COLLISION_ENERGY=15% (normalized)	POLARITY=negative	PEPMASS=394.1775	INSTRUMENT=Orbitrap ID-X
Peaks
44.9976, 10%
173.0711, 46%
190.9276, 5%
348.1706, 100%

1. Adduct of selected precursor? [M+HCOO]-
2. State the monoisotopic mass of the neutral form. 349.1790
3. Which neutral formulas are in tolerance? C21H23N3O2 (+0.8 ppm), C16H26F3N3S (-1.9 ppm), C18H24FN3O3 (-2.5 ppm), C11H24FN9OS (-4.5 ppm); 20 CHNOPSFCl formulas within 5 ppm
4. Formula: C21H23N3O2
5. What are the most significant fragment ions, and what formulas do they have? 348.1706 C21H22N3O2-
6. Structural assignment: CCCCc1ccc(NC(=O)Cc2nn(C)c(=O)c3ccccc23)cc1
7. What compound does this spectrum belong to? N-(4-butylphenyl)-2-(3-methyl-4-oxo-3,4-dihydrophthalazin-1-yl)acetamide
